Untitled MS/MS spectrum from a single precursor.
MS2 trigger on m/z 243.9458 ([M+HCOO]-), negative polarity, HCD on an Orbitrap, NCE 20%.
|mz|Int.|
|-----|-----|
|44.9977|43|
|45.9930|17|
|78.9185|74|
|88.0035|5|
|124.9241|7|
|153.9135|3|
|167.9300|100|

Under [M+HCOO]-, neutral M equals 243.9458 - 44.9982 = 198.9476 Da.
Allowing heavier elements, C3H6BrNO4 fits at -2.1 ppm (RDBE 1).
Working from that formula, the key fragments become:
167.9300 C2H3BrNO3-, loss of C2H4O3
88.0035 C2H2NO3-, loss of C2H5BrO3
78.9185 Br-, loss of C4H7NO6; bromide
45.9930 NO2-, loss of C4H7BrO4
Solution: bronopol (C3H6BrNO4), SMILES O=[N+]([O-])C(Br)(CO)CO.
